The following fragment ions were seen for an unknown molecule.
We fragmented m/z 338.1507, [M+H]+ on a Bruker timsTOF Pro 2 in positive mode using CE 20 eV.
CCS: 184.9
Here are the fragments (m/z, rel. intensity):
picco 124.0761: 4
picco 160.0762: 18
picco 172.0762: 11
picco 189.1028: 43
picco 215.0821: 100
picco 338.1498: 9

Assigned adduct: [M+H]+. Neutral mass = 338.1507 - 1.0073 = 337.1434 Da.
Got 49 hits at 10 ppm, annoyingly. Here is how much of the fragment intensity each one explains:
C16H20FN3O4 -1.1 ppm, 100%
C19H19N3O3 +2.3 ppm, 100%
C9H17F2N9O3 +3.5 ppm, 100%
C14H20ClN7O +4.9 ppm, 100%
C13H20N7O2P +5.4 ppm, 100%
Candidate C19H19N3O3 preferred (+2.3 ppm, RDBE 12); candidates such as C16H20FN3O4 achieve the same coverage only with more heteroatom kinds.
Fragment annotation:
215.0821 C12H11N2O2+, loss of C7H9NO
189.1028 C11H13N2O+, loss of C8H7NO2
172.0762 C11H10NO+, loss of C8H10N2O2
160.0762 C10H10NO+, loss of C9H10N2O2
124.0761 C7H10NO+, loss of C12H10N2O2
Compound: COc1ccc(NC(=O)NCCc2coc(-c3ccccc3)n2)cc1; Formula: C19H19N3O3
